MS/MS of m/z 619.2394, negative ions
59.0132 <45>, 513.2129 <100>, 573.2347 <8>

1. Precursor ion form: [M+HCOO]-
2. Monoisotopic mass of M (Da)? 574.2414
3. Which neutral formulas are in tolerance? C18H39ClN10O7S (-0.1 ppm), C30H38O11 (-0.4 ppm), C22H41F6N2O4PS (-2.9 ppm), C24H45ClF5O3PS (-4.1 ppm); 266 CHNOPSFCl formulas within 5 ppm
4. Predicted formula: C30H38O11
5. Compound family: Lipids and lipid-like molecules / Prenol lipids
6. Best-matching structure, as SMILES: c1occc1C1CC(=O)C2C1(C)C(OC(C)=O)C(=O)C1C2(C)C(O)CC2C3(C)C(O)OCC21C(O)CC3OC(C)=O
7. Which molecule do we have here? Isochuanliansu
8. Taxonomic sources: Melia azedarach
9. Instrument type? Orbitrap ID-X
10. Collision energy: NCE 20%
